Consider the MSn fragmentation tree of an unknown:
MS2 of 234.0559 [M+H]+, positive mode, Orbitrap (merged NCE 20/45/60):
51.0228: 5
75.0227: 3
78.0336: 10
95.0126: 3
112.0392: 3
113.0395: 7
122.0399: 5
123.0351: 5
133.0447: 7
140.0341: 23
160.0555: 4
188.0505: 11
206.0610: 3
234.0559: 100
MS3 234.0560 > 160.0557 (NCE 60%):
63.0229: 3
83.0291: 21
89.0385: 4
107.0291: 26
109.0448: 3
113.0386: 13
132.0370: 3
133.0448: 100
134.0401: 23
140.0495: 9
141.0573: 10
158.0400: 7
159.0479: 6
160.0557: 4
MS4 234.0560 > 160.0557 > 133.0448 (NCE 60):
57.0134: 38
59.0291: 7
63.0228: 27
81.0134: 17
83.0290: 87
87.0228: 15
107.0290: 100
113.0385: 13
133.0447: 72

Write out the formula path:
C12H9FNO3+ -(C2H2O3)-> C10H7FN+ -(CHN)-> C9H6F+
{"formula": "C12H8FNO3", "smiles": "O=C(O)c1ccc(=O)n(-c2cccc(F)c2)c1", "name": "1-(3-fluorophenyl)-6-oxo-1,6-dihydropyridine-3-carboxylic acid"}
